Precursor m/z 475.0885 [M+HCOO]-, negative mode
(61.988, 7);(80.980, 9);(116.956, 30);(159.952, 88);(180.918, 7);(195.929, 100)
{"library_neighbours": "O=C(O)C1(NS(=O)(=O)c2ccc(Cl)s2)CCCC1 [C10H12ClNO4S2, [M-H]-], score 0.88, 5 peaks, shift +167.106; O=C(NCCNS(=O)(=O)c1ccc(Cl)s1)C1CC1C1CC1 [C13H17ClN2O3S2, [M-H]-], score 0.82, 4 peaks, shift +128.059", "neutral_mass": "430.0900", "candidate_formulas": "C16H15N8O5P (0.0 ppm), C17H23ClN4O3S2 (+0.7 ppm), C28H12F2N2O (-3.4 ppm), C16H20Cl2N6O4 (-4.7 ppm); 161 CHNOPSFCl formulas within 5 ppm", "formula": "C17H23ClN4O3S2", "smiles": "Cc1cc(NC(=O)C2CCN(S(=O)(=O)c3ccc(Cl)s3)CC2)n(C(C)C)n1", "instrument": "Orbitrap ID-X", "collision_energy": "NCE 60%"}
